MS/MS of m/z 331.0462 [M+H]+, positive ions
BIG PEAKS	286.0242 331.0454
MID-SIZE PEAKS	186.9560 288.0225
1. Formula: C13H16BrFN2O2
2. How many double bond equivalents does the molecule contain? 6
3. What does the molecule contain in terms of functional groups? amide; tertiary amine; benzene ring; morpholine; aryl fluoride; aryl bromide
4. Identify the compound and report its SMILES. CC1OCCN(Cc2cc(F)ccc2Br)C1C(N)=O
5. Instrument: Bruker timsTOF Pro 2
6. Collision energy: 20 eV
7. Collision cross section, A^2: 159.3
